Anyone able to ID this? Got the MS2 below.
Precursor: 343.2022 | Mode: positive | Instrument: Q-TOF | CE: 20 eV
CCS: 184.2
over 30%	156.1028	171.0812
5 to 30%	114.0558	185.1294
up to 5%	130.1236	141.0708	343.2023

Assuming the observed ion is [M+H]+, M is 343.2022 - 1.0073 = 342.1949 Da.
The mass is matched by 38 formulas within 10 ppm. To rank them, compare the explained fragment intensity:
C11H28FN6O3P +1.4 ppm, 100%
C20H26N2O3 +1.7 ppm, 100%
C10H24F2N8O3 +2.9 ppm, 100%
Parsimony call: C20H26N2O3 (+1.7 ppm, RDBE 9) beats C10H24F2N8O3, which covers the fragments equally but needs more heteroatom kinds.
Going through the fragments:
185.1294 C9H17N2O2+, loss of C11H10O
171.0812 C12H11O+, loss of C8H16N2O2
156.1028 C8H14NO2+, loss of C12H13NO
130.1236 C7H16NO+, loss of C13H11NO2
114.0558 C5H8NO2+, loss of C15H19NO
Annotation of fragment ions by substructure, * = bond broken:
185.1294 *CNC(=O)N1CCC(OC)CC1C
171.0812 *Cc1c(OC)ccc2ccccc12
156.1028 *C(=O)N1CCC(OC)CC1C
130.1236 *N1CCC(OC)CC1C
So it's COc1ccc2ccccc2c1CNC(=O)N1CCC(OC)CC1C, which fits C20H26N2O3.
